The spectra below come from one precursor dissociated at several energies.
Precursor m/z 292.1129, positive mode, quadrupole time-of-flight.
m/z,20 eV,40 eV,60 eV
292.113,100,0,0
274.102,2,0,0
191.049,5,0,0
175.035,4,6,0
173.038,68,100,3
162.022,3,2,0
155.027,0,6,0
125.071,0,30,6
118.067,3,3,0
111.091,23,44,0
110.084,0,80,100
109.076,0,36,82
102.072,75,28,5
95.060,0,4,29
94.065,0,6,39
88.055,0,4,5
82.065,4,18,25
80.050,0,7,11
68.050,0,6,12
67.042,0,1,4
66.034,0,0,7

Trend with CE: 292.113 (C11H19FN3O3S+) dominant early, 110.084 (C6H10N2+) dominant late.
Adduct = [M+H]+
Formula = C11H18FN3O3S
Smiles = Cn1nc(C)c(S(=O)(=O)N2CC(F)CC2CO)c1C
